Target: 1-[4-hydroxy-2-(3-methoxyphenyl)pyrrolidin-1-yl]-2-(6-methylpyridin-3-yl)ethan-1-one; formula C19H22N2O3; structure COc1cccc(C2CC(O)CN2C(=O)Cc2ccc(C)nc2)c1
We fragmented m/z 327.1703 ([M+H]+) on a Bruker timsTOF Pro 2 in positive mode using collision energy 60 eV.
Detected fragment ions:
major (above 30% of base peak): 106.066 [C7H8N+] 107.073 [C7H9N+] 134.061 [C8H8NO+]
moderate (5-30%): 77.039 [C6H5+] 79.055 [C6H7+] 91.055 [C7H7+] 92.050 [C6H6N+] 103.055 [C8H7+] 115.055 [C9H7+] 116.062 [C9H8+] 121.065 [C8H9O+] 127.055 [C10H7+] 144.058 [C10H8O+] 174.092 [C11H12NO+]
minor (below 5%): 93.070 [C7H9+] 105.071 [C8H9+] 120.057 [C8H8O+] 121.077 [C7H9N2+] 128.063 [C10H8+] 159.068 [C10H9NO+]
